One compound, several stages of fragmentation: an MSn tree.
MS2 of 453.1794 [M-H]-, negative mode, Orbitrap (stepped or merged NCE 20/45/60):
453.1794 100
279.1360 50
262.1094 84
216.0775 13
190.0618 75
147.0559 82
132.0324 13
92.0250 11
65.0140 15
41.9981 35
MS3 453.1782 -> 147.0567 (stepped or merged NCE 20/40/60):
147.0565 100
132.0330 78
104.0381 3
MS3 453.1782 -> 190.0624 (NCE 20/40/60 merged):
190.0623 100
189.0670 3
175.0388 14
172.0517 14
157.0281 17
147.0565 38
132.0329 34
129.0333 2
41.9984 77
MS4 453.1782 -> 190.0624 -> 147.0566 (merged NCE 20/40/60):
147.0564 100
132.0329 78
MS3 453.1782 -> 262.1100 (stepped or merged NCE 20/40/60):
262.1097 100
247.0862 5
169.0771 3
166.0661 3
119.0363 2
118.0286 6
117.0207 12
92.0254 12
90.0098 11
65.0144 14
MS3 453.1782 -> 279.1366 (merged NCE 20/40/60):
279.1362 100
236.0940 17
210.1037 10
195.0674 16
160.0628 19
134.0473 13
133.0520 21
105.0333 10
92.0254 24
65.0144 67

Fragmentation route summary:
C24H21N8O2- -(C16H14N6O)-> C8H7N2O-
C24H21N8O2- -(C15H13N5)-> C9H8N3O2- -(CHNO)-> C8H7N2O-
C24H21N8O2- -(C9H9N3O2)-> C15H12N5-
C24H21N8O2- -(C9H6N2O2)-> C15H15N6-
1. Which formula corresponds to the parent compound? C24H22N8O2
2. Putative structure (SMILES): Cn1c(=O)[nH]c2ccc(C(=O)NCCC3CN(c4ncnc5[nH]ncc45)c4ccccc43)cc21
